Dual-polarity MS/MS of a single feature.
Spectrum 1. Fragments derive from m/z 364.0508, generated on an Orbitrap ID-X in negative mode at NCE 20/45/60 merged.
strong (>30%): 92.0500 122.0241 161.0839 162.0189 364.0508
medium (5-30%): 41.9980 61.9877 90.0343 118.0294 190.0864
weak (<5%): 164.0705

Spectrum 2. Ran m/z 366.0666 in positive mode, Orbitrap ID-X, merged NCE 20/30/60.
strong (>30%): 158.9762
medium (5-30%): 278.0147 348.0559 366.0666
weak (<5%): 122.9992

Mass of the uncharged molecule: 365.0581 from 364.0508 as [M-H]-, 365.0593 from 366.0666 as [M+H]+.
FORMULA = C18H17Cl2NO3
FRAGMENTS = from the [M-H]- precursor, 190.0864 C11H12NO2-; 162.0189 C8H4NO3-; 161.0839 C10H11NO-; 118.0294 C7H4NO-; 92.0500 C6H6N-
SMILES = CC(C)C(=O)Nc1cccc(C(=O)OCc2ccc(Cl)c(Cl)c2)c1
NAME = 3,4-dichlorobenzyl 3-(isobutyrylamino)benzoate
